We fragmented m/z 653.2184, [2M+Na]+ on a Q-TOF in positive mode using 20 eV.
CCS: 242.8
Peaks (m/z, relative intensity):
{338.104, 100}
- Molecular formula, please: C14H21NO5S
- Fragment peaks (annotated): 338.104 C14H21NNaO5S+
